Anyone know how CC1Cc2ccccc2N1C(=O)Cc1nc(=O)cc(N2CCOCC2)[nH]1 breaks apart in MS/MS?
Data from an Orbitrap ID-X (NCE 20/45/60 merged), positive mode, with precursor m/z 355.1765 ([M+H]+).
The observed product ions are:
- Intense (30-100%): 86.0600 [C4H8NO+] 153.0660 194.0929 [C9H12N3O2+] 222.0879 [C10H12N3O3+] 355.1763 [C19H23N4O3+]
- Moderate (5-30%): 68.0130 [C3H2NO+] 134.0966 [C9H12N+] 212.1036
